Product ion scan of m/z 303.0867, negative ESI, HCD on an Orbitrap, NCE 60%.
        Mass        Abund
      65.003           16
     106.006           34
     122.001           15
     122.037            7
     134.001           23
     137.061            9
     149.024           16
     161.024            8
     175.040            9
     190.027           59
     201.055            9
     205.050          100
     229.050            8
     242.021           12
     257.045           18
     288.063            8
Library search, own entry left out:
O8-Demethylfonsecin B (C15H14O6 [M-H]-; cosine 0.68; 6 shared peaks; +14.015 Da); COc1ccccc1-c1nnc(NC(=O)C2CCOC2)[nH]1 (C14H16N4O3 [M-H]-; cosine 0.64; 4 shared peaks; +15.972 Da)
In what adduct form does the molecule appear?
[M-H]-
Which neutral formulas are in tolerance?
C16H16O6 (-2.3 ppm), C7H15F3N6O2S (+3.4 ppm), C9H21FN2O4S2 (+4.3 ppm); 27 CHNOPSFCl formulas within 5 ppm
MolecularFormula:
C16H16O6
What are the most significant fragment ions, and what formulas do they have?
205.050 C11H9O4-; 190.027 C10H6O4-; 106.006 C6H2O2-
Which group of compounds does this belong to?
Benzofurans
Deduced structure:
C1(C)CC(=O)C=C(OC)C12Oc1cc(OC)cc(O)c1C2=O
